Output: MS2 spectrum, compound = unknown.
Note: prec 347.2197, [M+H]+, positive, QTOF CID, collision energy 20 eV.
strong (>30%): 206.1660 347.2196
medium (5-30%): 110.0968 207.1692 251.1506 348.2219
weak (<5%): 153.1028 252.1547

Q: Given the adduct [M+H]+, what is the neutral mass? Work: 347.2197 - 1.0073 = 346.2124 Da.
Formula: C17H26N6O2, +2.0 ppm, RDBE 8 (one of 29 candidates at 10 ppm).
Fragment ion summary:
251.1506 C12H19N4O2+, loss of C5H8N2
206.1660 C12H20N3+, loss of C5H7N3O2
110.0968 C7H12N+, loss of C10H15N5O2
Likely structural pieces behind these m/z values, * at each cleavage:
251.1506 *CC1CCCCN1Cc1nc(CC(=O)NC)no1
206.1660 *CN1CCCCC1Cn1nc(C)cc1C
110.0968 *CC1CCCCN1C*
Taken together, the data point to CNC(=O)Cc1noc(CN2CCCCC2Cn2nc(C)cc2C)n1 (C17H26N6O2).
